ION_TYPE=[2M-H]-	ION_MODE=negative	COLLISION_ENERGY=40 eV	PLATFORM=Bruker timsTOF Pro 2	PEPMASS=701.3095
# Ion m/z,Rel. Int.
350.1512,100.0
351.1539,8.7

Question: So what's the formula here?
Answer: C20H21N3O3
Question: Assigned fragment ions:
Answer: 350.1512 C20H20N3O3-
